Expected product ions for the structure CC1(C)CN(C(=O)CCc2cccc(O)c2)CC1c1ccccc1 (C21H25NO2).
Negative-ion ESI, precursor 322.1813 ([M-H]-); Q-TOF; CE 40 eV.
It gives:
Mz:106.043 intensity:24
Mz:119.050 intensity:78
Mz:121.066 intensity:11
Mz:147.045 intensity:41
Mz:164.073 intensity:50
Mz:176.072 intensity:100
Mz:218.118 intensity:14
Mz:322.183 intensity:60
